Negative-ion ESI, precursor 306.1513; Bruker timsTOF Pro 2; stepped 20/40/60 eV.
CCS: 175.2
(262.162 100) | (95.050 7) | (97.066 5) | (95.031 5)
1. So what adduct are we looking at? [M-H]-
2. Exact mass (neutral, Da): 307.1584
3. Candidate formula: C17H22FNO3
4. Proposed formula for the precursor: C17H21FNO3-
5. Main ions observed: 262.162 C16H21FNO-; 97.066 C6H9O-; 95.050 C6H7O-; 95.031 C6H4F-
6. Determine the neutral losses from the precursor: CO2 (carbon dioxide) to 262.162
7. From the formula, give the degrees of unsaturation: 7
8. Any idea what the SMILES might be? O=C(O)C(c1ccc(F)cc1)N1CCC2(O)CCCCC2C1
